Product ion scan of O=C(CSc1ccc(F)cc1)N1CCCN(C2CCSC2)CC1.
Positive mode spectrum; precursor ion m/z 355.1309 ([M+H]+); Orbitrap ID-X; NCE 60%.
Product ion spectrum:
mass 44.9792, i 17, ion CHS+; mass 53.0383, i 3, ion C4H5+;
mass 58.0649, i 6, ion C3H8N+; mass 58.9947, i 3, ion C2H3S+;
mass 85.0102, i 6, ion C4H5S+; mass 87.0259, i 100, ion C4H7S+;
mass 99.0674, i 2, ion C5H9NO+; mass 101.1069, i 6, ion C5H13N2+;
mass 141.0165, i 4, ion C7H6FS+
